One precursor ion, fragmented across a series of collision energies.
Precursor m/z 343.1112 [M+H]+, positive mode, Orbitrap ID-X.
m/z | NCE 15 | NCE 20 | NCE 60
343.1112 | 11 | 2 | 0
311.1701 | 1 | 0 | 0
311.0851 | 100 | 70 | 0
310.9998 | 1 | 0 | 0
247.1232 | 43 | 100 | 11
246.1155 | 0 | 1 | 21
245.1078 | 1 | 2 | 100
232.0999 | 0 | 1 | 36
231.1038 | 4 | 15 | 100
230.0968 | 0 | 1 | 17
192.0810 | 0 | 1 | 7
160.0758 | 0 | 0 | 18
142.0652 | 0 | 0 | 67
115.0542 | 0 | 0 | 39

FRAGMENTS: 311.0851 C17H15N2O2S+, 142.0652 C10H8N+
FORMULA: C18H18N2O3S
SMILES: COCc1ccccc1NS(=O)(=O)c1cccc2cc(C)cnc12
